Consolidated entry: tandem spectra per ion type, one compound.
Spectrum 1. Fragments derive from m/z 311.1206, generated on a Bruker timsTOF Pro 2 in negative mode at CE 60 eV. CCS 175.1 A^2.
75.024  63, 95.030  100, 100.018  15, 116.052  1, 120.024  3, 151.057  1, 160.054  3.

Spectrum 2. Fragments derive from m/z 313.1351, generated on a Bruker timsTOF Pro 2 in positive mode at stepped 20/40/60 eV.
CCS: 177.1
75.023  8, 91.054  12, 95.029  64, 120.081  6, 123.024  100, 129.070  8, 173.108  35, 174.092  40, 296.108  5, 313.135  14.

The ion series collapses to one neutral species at 312.1279 from 311.1206 as [M-H]-; 312.1278 from 313.1351 as [M+H]+.
Question: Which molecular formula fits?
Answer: C18H17FN2O2
Question: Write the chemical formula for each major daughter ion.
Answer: from the [M-H]- precursor, 120.024 C7H3FN-, 100.018 C7H2N-, 95.030 C6H4F-, 75.024 C6H3-
Question: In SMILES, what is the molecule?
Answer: O=C1CCC(NC(=O)c2cccc(F)c2)C(c2ccccc2)N1
Question: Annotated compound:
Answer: rac-3-fluoro-N-[(2R,3S)-6-oxo-2-phenylpiperidin-3-yl]benzamide
